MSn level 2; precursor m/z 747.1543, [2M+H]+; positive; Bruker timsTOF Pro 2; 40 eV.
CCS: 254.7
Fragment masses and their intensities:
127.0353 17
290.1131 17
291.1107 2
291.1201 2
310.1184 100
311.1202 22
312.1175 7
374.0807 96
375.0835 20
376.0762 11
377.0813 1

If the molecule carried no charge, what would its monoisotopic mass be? 373.0730
Main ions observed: 127.0353 C7H5F2+
m/z 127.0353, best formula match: C7H5F2+
Which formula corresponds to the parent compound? C15H17F2N3O2S2
Double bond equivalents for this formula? 8
What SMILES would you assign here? O=S(=O)(Cc1ccc(F)cc1F)Nc1nnc(CC2CCCC2)s1
